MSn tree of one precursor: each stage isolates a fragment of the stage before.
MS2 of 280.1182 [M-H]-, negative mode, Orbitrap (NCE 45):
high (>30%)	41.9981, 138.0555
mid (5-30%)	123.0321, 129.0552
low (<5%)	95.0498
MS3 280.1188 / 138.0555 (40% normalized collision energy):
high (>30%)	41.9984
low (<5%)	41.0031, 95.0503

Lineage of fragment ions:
C14H18NO5-, minus C7H10O3 gives C7H8NO2-
{"formula": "C14H19NO5", "smiles": "Cc1cc(C(=O)NCC2(C(=O)O)CCOCC2)c(C)o1"}
